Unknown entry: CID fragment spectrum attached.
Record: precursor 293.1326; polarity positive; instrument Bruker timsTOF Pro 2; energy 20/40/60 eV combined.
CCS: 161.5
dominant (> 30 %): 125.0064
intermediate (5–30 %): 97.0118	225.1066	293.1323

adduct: [M+H]+
formula: C15H20N2O2S
groups: amide; thiophene
smiles: Cc1cscc1C(=O)N1CCCN(C(=O)C2CC2)CC1
